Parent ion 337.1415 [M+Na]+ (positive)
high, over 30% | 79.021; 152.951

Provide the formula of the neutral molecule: C19H22O4
Which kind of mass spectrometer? Orbitrap ID-X
CE: NCE 60
